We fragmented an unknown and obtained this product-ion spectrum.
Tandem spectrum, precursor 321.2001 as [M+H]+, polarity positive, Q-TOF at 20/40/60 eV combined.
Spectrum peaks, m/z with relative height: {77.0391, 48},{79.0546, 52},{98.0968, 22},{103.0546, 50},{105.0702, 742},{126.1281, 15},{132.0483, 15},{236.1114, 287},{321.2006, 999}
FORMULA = C18H28N2OS
SMILES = Cc1ccc(CSCC(=O)NCCCN2CCCCC2)cc1
